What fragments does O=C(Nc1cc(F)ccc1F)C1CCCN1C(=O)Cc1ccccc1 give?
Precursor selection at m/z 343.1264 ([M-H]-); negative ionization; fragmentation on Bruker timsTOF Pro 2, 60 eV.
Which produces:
88.019 6.5% <C6H2N-> | 108.026 19.8% <C6H3FN->
109.009 5.4% | 111.024 4.4%
125.028 9.9% | 126.036 8.2%
128.032 100.0% <C6H4F2N-> | 136.021 79.3% <C7H3FNO->
148.043 4.5% | 177.047 7.5% <C9H6FN2O->
185.072 19.5% <C11H9N2O-> | 205.078 10.2% <C11H10FN2O->
